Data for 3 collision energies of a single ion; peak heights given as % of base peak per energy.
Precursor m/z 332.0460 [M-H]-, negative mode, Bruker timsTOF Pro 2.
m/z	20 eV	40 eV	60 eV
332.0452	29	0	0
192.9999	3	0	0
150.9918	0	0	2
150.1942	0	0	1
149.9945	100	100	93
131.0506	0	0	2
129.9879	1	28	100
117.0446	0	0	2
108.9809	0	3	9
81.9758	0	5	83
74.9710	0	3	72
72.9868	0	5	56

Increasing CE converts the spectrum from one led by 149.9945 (C3H2F2N3S-) to one led by 129.9879 (C3HFN3S-).
1. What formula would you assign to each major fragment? 149.9945 C3H2F2N3S-; 129.9879 C3HFN3S-; 81.9758 C3NS-
2. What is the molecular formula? C11H13F2N5OS2
3. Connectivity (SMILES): Cc1cnc(C(C)CNC(=O)Nc2nnc(C(F)F)s2)s1
4. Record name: 3-[5-(difluoromethyl)-1,3,4-thiadiazol-2-yl]-1-[2-(5-methyl-1,3-thiazol-2-yl)propyl]urea
